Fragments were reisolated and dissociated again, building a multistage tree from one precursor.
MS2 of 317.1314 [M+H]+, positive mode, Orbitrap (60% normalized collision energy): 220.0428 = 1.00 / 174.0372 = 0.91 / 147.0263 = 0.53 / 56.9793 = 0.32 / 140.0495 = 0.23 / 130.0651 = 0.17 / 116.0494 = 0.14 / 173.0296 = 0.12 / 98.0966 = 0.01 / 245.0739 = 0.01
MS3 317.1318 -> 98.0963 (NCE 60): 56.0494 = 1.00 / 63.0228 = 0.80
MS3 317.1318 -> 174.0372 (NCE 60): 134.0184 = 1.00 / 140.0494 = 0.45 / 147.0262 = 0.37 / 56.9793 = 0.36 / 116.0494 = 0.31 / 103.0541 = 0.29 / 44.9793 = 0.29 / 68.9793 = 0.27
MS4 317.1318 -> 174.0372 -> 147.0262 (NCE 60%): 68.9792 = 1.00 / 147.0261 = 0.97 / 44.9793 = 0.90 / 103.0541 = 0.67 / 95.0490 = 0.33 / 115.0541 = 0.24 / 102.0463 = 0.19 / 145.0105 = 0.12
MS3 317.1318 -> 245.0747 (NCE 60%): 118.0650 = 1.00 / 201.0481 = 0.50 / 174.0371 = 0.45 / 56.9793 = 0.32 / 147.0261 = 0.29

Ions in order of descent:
C17H21N2O2S+ -(C11H9NO2S)-> C6H12N+
C17H21N2O2S+ -(C7H13NO2)-> C10H8NS+ -(CHN)-> C9H7S+
C17H21N2O2S+ -(C4H8O)-> C13H13N2OS+
- Chemical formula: C17H20N2O2S
- Deduced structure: c1sc(-c2ccccc2C)nc1C(=O)N1CCOCC(C)C1
